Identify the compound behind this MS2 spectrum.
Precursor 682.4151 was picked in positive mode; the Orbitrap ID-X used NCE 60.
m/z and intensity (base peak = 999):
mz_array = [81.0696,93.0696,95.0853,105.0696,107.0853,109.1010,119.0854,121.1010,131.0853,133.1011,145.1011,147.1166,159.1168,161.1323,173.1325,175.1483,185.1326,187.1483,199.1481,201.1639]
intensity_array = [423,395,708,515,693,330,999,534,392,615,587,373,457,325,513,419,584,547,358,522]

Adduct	[M+NH4]+
Formula	C36H56O11
Smiles	CC1(C)CCC2(C(=O)OC3OC(CO)C(O)C(O)C3O)CCC3(C)C(=CCC4C5(C)CCC(O)C(C)(C(=O)O)C5CCC43C)C2C1O
Name	Ilexhainanoside D
